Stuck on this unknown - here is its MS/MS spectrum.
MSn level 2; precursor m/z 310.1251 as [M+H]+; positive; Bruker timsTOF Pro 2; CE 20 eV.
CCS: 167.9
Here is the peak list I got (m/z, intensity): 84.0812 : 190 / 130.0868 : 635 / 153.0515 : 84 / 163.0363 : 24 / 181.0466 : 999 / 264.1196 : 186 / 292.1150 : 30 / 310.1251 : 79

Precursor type [M+H]+; M(neutral) = 310.1251 - 1.0073 = 309.1178 Da.
Candidates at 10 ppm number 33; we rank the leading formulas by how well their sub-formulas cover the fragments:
C7H19F3N5O3P +0.2 ppm, 100%
C16H17F2NO3 +0.6 ppm, 100%
C11H23N3O3S2 -0.8 ppm, 100%
Explained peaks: C16H17F2NO3 ties C11H23N3O3S2. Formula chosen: C16H17F2NO3 (+0.6 ppm, RDBE 8).
Fragment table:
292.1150 C16H16F2NO2+, loss of water (H2O)
264.1196 C15H16F2NO+, loss of formic acid (or H2O + CO) (CH2O2)
181.0466 C10H7F2O+, loss of C6H11NO2
153.0515 C9H7F2+, loss of C7H11NO3
130.0868 C6H12NO2+, loss of C10H6F2O
84.0812 C5H10N+, loss of C11H8F2O3; tetrahydropyridinium (piperidine type)
Explained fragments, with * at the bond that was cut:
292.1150 *C(=O)C1CCCCN1C(=O)C1CC1c1ccc(F)cc1F
264.1196 *C1CCCCN1C(=O)C1CC1c1ccc(F)cc1F
181.0466 *C(=O)C1CC1c1ccc(F)cc1F
153.0515 *C1CC1c1ccc(F)cc1F
The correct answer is (2R)-1-[2-(2,4-difluorophenyl)cyclopropanecarbonyl]piperidine-2-carboxylic acid, C16H17F2NO3, SMILES O=C(O)C1CCCCN1C(=O)C1CC1c1ccc(F)cc1F.
